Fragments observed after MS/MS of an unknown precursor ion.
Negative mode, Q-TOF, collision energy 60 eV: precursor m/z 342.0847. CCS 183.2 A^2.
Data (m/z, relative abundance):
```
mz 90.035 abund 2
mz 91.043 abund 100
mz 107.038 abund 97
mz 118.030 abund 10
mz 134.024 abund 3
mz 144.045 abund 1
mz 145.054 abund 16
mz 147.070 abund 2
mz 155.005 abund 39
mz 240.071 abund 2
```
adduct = [M-H]-
neutral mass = 343.0912
precursor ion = C15H20NO4S2-
fragments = 155.005 C6H5NO2S-, 145.054 C9H7NO-, 118.030 C7H4NO-, 91.043 C6H5N-
formula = C15H21NO4S2
rdbe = 6
groups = amide; thioether; benzene ring
smiles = CSC(C)C(=O)Nc1ccc(S(=O)(=O)CC2CCCO2)cc1
